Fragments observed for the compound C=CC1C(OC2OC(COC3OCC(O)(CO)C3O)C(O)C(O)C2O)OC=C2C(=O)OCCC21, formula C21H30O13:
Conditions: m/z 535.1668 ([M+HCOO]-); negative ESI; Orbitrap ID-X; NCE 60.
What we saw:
peak_mz	I(rel)
125.0239	679
99.0084	169
89.0240	300
81.0342	1000
73.0291	108
71.0134	222
69.0341	133
59.0134	506
